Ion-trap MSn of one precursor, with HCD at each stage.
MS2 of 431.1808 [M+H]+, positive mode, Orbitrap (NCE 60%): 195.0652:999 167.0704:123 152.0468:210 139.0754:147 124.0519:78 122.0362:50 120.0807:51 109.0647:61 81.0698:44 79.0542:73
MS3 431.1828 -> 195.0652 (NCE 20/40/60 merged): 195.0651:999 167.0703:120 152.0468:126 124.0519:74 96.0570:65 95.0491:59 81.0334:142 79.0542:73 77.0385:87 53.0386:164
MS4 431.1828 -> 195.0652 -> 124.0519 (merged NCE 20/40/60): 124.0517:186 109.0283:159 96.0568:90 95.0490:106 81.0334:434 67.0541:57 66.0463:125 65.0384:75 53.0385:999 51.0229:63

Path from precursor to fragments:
C22H27N2O7+ -(C12H16N2O3)-> C10H11O4+ -(C3H3O2)-> C7H8O2+
FORMULA: C22H26N2O7
SMILES: COc1cc(C(=O)NCCC(=O)NC(Cc2ccccc2)C(=O)O)cc(OC)c1OC
